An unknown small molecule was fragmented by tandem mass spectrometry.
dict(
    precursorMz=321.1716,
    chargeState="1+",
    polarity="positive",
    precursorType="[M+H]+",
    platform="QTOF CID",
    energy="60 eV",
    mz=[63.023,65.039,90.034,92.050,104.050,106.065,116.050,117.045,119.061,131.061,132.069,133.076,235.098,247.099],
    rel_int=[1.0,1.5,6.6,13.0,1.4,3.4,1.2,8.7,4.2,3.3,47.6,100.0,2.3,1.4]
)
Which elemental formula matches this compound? C19H20N4O
Predicted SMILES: Cc1nc(C(=O)N2CC(C(C)C)Nc3ccccc32)ccc1C#N
